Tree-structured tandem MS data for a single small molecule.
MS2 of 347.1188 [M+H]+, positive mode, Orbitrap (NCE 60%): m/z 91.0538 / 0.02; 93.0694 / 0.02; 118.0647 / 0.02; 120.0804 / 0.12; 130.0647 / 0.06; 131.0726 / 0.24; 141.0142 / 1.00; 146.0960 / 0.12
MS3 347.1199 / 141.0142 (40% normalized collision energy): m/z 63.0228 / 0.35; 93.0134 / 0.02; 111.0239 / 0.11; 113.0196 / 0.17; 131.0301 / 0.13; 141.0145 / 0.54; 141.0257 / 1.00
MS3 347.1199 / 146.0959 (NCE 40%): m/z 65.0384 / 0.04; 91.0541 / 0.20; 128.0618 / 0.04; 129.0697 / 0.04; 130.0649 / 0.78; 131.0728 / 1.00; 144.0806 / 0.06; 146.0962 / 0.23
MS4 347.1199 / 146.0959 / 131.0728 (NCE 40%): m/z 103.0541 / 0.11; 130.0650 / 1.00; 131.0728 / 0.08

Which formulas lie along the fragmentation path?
C18H17F2N2O3+, minus C11H14N2O2 gives C7H3F2O+
C18H17F2N2O3+, minus C8H5F2NO3 gives C10H12N+, minus CH3 gives C9H9N+
1. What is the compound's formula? C18H16F2N2O3
2. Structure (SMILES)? Cc1ccc(N2CC(CNC(=O)c3c(F)cccc3F)OC2=O)cc1
